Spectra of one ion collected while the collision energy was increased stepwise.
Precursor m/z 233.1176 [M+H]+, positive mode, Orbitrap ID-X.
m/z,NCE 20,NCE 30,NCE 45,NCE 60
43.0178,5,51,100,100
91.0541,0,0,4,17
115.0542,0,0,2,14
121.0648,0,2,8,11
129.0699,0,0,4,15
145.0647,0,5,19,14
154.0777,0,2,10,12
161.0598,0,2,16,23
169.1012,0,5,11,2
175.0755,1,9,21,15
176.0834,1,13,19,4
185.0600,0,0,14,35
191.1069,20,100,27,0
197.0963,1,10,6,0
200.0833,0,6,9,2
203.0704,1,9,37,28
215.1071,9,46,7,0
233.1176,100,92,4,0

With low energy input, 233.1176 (C14H17O3+) is the prominent product ion; with high energy input, 43.0178 (C2H3O+) is.
Formula: C14H16O3. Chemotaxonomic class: Benzopyrans / 1-benzopyrans. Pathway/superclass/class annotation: Terpenoids > Meroterpenoids. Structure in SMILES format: COc1cc2c(cc1C(C)=O)C=CC(C)(C)O2. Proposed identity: Encecalin. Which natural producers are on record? Encelia farinosa, Tithonia diversifolia, Helianthella quinquenervis, Centromadia fitchii and 13 more.
